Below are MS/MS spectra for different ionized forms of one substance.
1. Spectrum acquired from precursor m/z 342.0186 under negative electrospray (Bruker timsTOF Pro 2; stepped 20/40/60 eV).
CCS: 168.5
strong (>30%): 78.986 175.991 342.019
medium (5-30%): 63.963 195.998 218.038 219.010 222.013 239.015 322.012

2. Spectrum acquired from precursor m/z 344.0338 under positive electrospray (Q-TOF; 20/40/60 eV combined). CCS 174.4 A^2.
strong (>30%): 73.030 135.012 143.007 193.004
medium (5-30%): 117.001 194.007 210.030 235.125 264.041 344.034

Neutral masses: 343.0259 from 342.0186 as [M-H]-, 343.0265 from 344.0338 as [M+H]+.
Formula	C12H13ClF3NO3S
Fragments	from the [M+H]+ precursor, 264.041 C11H10ClF3NO+, 210.030 C8H8ClF3N+, 193.004 C8H5ClF3+, 135.012 C4H7O3S+
Name	N-[1-(4-chlorophenyl)-2,2,2-trifluoroethyl]-3-methanesulfonylpropanamide
Smiles	FC(F)(F)C(NC(=O)CCS(C)(=O)=O)c1ccc(Cl)cc1
